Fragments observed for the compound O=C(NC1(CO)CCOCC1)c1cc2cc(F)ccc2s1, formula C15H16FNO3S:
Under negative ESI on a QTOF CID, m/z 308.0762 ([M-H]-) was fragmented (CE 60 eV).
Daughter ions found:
151.0022 | 100
130.9954 | 8
80.9804 | 2
Ion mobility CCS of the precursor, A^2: 170.0
